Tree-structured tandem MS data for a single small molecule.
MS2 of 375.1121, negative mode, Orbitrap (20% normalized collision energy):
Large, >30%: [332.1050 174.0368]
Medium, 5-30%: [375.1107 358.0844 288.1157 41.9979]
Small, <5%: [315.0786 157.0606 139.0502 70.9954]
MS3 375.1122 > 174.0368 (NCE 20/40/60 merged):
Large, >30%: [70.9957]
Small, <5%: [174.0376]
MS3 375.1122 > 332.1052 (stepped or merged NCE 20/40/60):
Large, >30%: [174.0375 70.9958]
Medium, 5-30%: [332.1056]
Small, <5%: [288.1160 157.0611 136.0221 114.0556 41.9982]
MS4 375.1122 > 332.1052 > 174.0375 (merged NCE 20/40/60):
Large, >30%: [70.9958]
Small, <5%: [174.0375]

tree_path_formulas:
C17H19N4O4S- -(CHNO)-> C16H18N3O3S- -(C6H10N2O3)-> C10H8NS-
Q: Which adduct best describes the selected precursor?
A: [M-H]-
Q: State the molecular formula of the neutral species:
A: C17H20N4O4S
Q: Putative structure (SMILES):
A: Cc1nc(-c2ccccc2)sc1C(=O)NC(CCCNC(N)=O)C(=O)O
Q: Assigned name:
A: EiM08-03954
